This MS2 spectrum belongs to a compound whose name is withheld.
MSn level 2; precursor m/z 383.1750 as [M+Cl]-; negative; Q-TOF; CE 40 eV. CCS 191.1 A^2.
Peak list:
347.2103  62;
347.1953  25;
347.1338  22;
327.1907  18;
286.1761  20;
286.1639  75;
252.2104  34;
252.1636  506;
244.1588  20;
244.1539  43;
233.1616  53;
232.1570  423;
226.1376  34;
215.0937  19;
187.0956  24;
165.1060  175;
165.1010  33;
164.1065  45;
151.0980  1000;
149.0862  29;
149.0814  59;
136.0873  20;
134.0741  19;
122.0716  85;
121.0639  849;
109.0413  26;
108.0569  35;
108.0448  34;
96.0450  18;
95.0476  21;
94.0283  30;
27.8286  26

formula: C17H25FN6O
smiles: c1(CN(C)CC2CC(F)CN2Cc2cc(C)no2)nc(C2CC2)n[nH]1
